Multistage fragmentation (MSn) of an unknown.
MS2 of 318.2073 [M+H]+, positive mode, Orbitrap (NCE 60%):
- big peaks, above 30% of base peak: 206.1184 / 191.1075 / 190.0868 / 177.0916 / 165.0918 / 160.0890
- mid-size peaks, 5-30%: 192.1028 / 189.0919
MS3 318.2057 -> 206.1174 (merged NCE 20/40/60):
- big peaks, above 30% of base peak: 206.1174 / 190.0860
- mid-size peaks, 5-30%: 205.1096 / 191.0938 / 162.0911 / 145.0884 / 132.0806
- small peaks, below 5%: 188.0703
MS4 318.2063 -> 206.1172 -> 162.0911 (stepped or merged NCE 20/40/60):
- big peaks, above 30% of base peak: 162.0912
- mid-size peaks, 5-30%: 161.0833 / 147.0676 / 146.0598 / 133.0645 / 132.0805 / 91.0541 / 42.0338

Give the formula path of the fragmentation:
C19H28NO3+ -(C7H12O)-> C12H16NO2+ -(C2H4O)-> C10H12NO+
formula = C19H27NO3
smiles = COc1cc2c(cc1OC)C1C(CC(C)C)C(=O)CCN1CC2
